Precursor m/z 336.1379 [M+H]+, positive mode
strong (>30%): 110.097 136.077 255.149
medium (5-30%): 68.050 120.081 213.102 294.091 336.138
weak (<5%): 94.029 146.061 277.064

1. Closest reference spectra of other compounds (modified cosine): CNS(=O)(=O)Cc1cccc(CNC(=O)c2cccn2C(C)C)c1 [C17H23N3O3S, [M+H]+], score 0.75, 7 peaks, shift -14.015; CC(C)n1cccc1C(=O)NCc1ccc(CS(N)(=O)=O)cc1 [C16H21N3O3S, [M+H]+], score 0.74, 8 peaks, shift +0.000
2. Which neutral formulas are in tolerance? C16H21N3O3S (+0.8 ppm), C9H15F6N7 (+3.9 ppm), C10H24Cl2FN5O2 (+4.5 ppm); 56 CHNOPSFCl formulas within 10 ppm
3. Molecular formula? C16H21N3O3S
4. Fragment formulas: 294.091 C13H16N3O3S+, 277.064 C13H13N2O3S+, 255.149 C16H19N2O+, 213.102 C13H13N2O+, 136.077 C8H10NO+, 120.081 C8H10N+, 110.097 C7H12N+, 68.050 C4H6N+
5. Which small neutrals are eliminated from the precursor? C3H6 (propene) to 294.091
6. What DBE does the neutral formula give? 8
7. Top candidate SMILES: CCc1ccc(NC(=O)c2cccn2C(C)C)cc1S(N)(=O)=O
8. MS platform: Bruker timsTOF Pro 2
9. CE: 20 eV
10. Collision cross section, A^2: 185.1
